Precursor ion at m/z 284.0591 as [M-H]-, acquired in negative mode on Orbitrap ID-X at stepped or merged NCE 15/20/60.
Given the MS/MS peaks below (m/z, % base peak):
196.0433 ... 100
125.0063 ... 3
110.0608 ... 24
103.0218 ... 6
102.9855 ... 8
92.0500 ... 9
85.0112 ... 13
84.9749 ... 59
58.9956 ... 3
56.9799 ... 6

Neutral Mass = 285.0671
Formula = C12H15NO5S
Class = Organic acids and derivatives > Carboxylic acids and derivatives > Amino acids, peptides, and analogues
Name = faropenem
Smiles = CC(O)C1C(=O)N2C(C(=O)O)=C(C3CCCO3)SC12
